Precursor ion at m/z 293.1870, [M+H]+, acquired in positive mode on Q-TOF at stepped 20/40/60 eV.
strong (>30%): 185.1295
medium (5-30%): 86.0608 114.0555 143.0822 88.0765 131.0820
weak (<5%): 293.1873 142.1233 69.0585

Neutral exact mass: 292.1787. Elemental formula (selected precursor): C16H25N2O3+. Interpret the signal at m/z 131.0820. C5H11N2O2+. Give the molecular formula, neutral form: C16H24N2O3. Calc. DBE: 6. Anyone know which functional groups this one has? urea, benzene ring. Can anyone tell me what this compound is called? N-[2-(2-methylphenoxy)butyl]-1,2-oxazinane-2-carboxamide. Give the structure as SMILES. CCC(CNC(=O)N1CCCCO1)Oc1ccccc1C.
